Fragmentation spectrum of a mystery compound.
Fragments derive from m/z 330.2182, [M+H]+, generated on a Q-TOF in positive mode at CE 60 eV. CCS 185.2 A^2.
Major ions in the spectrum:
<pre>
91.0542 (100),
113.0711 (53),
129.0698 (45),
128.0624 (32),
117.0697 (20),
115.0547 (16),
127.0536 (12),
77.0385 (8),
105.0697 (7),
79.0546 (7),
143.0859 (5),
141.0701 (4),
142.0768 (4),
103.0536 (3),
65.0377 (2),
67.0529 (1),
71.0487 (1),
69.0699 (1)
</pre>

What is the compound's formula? C19H27N3O2. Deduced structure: c1cccc(C(NCc2nnc(C(C)C)o2)C2(CO)CCCC2)c1. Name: {1-[phenyl({[5-(propan-2-yl)-1,3,4-oxadiazol-2-yl]methyl}amino)methyl]cyclopentyl}methanol.
